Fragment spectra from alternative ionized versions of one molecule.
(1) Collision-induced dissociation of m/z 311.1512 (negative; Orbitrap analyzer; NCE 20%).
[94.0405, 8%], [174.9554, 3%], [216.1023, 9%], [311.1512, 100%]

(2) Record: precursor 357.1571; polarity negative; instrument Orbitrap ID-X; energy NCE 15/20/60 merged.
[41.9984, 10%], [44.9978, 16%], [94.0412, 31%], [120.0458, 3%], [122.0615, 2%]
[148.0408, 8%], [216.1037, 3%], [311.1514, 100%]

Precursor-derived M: 312.1585 from 311.1512 as [M-H]-, 312.1589 from 357.1571 as [M+HCOO]-.
Give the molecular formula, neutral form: C17H20N4O2. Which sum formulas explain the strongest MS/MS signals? from the [M-H]- precursor, 216.1023 C13H14NO2-, 94.0405 C4H4N3-. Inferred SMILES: O=C(NCc1cccc(O)c1)C1CCN(c2cnccn2)CC1.
